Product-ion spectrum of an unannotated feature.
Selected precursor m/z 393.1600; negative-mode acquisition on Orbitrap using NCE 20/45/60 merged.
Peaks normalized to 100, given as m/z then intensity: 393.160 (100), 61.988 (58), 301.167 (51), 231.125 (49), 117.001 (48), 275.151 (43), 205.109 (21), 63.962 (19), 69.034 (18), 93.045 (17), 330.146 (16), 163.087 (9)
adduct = [M-H]-
formula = C18H26N4O4S
smiles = CC(C)C(=O)Nc1cc(C(=O)N2CCN(C3CCS(=O)(=O)C3)CC2)ccn1
